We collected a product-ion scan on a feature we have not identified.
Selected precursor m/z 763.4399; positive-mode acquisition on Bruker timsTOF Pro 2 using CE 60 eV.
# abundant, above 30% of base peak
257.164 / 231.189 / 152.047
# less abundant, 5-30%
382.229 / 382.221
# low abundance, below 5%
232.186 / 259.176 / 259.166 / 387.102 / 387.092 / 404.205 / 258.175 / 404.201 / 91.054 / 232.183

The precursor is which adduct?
[2M+H]+
Molecular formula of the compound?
C21H27N5O2
Present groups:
methoxy, tertiary amine, urea, benzene ring, piperidine, pyrrolidine, pyrimidine
SMILES:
COc1nccc(NC(=O)N2CCC3(CCN(Cc4ccccc4)CC3)C2)n1
